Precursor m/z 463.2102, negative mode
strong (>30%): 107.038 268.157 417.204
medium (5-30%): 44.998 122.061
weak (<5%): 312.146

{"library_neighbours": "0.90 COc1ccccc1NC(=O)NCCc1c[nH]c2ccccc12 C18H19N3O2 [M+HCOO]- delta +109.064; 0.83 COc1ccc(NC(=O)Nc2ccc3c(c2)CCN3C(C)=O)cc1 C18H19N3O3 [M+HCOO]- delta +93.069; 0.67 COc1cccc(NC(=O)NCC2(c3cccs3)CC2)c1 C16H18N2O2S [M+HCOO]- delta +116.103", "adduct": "[M+HCOO]-", "neutral_mass": "418.2117", "candidate_formulas": "C23H26N6O2 (+0.7 ppm), C15H30N8O4S (+2.2 ppm), C22H30F4O3 (-2.7 ppm); 58 CHNOPSFCl formulas within 5 ppm", "formula": "C23H26N6O2", "fragments": "417.204 C23H25N6O2-, 268.157 C15H18N5-, 122.061 C7H8NO-, 107.038 C6H5NO-", "smiles": "COc1ccccc1NC(=O)Nc1cccc(-c2ccc(N3CCN(C)CC3)nn2)c1", "instrument": "Orbitrap ID-X, MSn scans merged into one pseudo-MS2", "collision_energy": "stepped or merged NCE 15/20/40/60"}
